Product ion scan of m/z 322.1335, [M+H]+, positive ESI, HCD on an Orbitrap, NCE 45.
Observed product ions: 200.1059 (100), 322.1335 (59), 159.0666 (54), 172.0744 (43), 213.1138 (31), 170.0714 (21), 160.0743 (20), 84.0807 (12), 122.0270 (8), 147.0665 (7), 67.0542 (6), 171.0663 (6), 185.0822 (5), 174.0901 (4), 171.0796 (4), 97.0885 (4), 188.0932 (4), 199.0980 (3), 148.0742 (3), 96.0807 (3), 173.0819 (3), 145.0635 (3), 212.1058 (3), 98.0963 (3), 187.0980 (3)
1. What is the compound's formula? C14H19N5O2S
2. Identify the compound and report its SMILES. CN(C1CCCN(c2ncnc3cnccc23)C1)S(C)(=O)=O
